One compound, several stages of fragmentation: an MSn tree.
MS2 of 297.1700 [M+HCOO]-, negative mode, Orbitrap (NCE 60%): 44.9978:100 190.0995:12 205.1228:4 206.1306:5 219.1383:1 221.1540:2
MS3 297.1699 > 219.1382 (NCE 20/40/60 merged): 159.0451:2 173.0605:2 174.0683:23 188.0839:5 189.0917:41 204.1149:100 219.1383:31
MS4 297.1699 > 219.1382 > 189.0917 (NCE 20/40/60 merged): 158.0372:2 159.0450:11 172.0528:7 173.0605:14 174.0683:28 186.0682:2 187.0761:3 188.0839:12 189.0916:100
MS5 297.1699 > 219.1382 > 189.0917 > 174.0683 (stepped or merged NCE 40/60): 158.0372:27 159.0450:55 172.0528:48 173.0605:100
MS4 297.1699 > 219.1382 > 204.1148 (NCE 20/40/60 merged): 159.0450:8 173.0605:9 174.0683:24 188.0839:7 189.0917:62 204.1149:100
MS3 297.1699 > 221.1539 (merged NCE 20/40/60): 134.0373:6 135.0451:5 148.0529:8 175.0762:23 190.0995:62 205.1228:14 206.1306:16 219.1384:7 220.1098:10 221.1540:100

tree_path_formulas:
C16H25O5- -(C2H6O3)-> C14H19O2- -(C2H6)-> C12H13O2- -(CH3)-> C11H10O2-
C16H25O5- -(C2H6O3)-> C14H19O2- -(CH3)-> C13H16O2-
C16H25O5- -(C2H4O3)-> C14H21O2-
FORMULA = C15H24O3
CLASS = Organic oxygen compounds > Organooxygen compounds > Carbonyl compounds
NP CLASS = Terpenoids / Sesquiterpenoids
SMILES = CC1=CC(=O)C2C(C)(C)CCCC2(C)C1(O)CO
NAME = 9alpha,11-Dihydroxydrim-7-en-6-one
MAIN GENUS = Aspergillus
